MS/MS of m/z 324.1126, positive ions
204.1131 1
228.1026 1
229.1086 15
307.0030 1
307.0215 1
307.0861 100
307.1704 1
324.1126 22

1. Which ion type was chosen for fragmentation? [M+H]+
2. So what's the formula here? C13H17N5O3S
3. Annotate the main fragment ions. 307.0861 C13H15N4O3S+, 229.1086 C12H13N4O+
4. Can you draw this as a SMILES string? CCOc1ccc2nc(NC(N)=NS(C)(=O)=O)nc(C)c2c1
5. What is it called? N-{amino[(6-ethoxy-4-methyl-2-quinazolinyl)amino]methylene}methanesulfonamide
6. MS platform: Orbitrap ID-X
7. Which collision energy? NCE 20%
